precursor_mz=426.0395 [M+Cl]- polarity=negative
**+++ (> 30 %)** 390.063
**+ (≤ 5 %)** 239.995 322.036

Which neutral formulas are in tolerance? C16H16F3NO5S (-0.1 ppm), C11H14FN7O6S (-2.4 ppm), C16H23Cl2N3S2 (-2.4 ppm), C10H12F2N9O4P (-4.3 ppm); 89 CHNOPSFCl formulas within 5 ppm. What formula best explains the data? C16H16F3NO5S. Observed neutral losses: ClH (hydrogen chloride) to 390.063. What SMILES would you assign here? O=S(=O)(NCC(O)(c1ccco1)C1CC1)c1ccc(OC(F)(F)F)cc1. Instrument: Orbitrap ID-X. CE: NCE 20.
